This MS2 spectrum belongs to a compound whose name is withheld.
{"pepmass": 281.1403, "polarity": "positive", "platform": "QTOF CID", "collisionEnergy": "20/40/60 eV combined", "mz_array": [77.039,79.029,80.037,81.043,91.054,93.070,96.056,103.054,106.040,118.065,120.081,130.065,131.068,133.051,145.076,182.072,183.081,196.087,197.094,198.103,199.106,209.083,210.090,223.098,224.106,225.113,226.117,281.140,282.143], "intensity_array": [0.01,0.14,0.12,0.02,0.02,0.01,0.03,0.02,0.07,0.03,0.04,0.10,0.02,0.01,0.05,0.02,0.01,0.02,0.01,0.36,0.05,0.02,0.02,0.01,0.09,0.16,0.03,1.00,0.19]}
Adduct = [M+H]+
Formula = C16H16N4O
Groups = amide, benzene ring, imidazole, pyrimidine
Smiles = CCC(=O)Nc1c(-c2ccc(C)cc2)nc2ncccn12
Name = N-[2-(4-methylphenyl)imidazo[1,2-a]pyrimidin-3-yl]propanamide
